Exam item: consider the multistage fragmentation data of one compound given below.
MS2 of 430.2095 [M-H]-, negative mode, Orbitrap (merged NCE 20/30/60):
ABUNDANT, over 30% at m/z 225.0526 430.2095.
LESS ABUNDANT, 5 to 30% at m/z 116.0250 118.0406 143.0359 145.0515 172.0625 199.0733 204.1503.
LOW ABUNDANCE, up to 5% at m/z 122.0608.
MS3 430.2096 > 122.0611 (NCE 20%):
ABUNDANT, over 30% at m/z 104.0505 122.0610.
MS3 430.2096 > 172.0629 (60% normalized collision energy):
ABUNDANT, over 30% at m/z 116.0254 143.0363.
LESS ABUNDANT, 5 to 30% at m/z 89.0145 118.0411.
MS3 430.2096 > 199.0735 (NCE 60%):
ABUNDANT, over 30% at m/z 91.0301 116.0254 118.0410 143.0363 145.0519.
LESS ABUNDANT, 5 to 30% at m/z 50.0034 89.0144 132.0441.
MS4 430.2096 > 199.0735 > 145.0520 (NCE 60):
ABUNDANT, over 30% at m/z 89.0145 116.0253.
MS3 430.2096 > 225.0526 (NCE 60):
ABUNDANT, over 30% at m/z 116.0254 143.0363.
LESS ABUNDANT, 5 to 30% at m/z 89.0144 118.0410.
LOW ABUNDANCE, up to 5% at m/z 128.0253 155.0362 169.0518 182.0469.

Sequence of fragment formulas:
C22H24N9O- -(C15H16N8)-> C7H8NO-
C22H24N9O- -(C13H17N3O)-> C9H7N6- -(C2H2N2)-> C7H5N4-
C22H24N9O- -(C12H19N3)-> C10H5N6O-
Give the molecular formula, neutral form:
C22H25N9O
Can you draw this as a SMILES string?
CN1CCN(Cc2ccc(NC(=O)c3[nH]ncc3Nc3ncnc4[nH]ccc34)cc2)CC1
